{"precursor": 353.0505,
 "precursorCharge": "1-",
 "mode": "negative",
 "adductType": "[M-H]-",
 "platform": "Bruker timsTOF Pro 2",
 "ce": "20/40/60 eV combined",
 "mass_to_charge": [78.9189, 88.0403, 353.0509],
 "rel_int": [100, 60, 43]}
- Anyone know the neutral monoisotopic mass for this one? 354.0579
- Molecular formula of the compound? C15H19BrN2O3
- What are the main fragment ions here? 88.0403 C3H6NO2-; 78.9189 Br-
- Structurally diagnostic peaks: 78.9189 = bromide
- Rings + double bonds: 7
- Molecule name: 2-[2-(3-bromophenyl)-N-methyl-2-(pyrrolidin-1-yl)acetamido]acetic acid
- Can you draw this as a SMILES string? CN(CC(=O)O)C(=O)C(c1cccc(Br)c1)N1CCCC1
